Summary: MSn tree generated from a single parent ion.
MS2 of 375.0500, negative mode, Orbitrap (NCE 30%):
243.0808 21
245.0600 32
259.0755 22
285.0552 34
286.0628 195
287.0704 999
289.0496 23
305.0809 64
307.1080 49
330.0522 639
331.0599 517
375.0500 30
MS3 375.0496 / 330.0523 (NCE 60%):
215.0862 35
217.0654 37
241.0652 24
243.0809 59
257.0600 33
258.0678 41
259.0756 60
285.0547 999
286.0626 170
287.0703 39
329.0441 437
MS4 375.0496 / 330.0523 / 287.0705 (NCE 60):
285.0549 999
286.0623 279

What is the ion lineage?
C21H11O7-, minus CHO2 gives C20H10O5-
Which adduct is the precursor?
[M-H]-
MolecularFormula:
C21H12O7
Please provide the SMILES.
O=C(O)c1ccc2c(c1)C1(OC2=O)c2ccc(O)cc2Oc2cc(O)ccc21
Compound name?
6-Carboxyfluorescein
